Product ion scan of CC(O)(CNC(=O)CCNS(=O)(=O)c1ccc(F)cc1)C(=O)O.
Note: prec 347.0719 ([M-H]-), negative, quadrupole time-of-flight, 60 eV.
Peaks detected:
72.046	9
77.965	7
78.973	13
79.981	20
90.035	3
90.039	3
98.024	5
110.041	100
111.026	5
114.057	3
118.051	8
174.003	91
Collision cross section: 169.6
